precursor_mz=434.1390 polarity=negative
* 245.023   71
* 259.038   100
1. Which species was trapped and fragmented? [M-H]-
2. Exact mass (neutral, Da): 435.1462
3. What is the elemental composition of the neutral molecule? C23H22ClN5O2
4. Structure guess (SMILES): CCCCc1ccc(NC(=O)Cn2cnc3c(cnn3-c3cccc(Cl)c3)c2=O)cc1
5. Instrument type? Orbitrap ID-X
6. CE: 30% (normalized)
